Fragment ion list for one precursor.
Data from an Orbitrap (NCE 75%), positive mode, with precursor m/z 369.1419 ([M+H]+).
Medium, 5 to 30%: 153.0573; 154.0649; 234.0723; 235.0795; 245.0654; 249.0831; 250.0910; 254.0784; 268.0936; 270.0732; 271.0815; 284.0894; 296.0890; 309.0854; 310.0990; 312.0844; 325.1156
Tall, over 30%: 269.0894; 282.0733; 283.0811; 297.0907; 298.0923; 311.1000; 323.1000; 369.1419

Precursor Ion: C21H19F2N2O2+
Neutral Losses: C4H9NO (morpholine) to 282.0733
Formula: C21H18F2N2O2
Rdbe: 13
Groups: phenol; aniline nitrogen; benzene ring; pyridine; morpholine; aryl fluoride
Smiles: Oc1c(F)cc(-c2cnccc2-c2ccc(N3CCOCC3)cc2)cc1F
